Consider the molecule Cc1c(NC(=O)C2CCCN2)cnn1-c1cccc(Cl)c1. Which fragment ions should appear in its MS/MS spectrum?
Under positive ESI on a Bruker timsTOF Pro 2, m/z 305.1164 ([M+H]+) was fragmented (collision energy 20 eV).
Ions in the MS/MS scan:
- ABUNDANT, >30%: 70.0652 [C4H8N+],208.0642 [C10H11ClN3+],305.1167 [C15H18ClN4O+]
- LESS ABUNDANT, 5-30%: 236.0590 [C11H11ClN3O+]
- LOW ABUNDANCE, <5%: 191.0375 [C10H8ClN2+]
CCS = 178.6
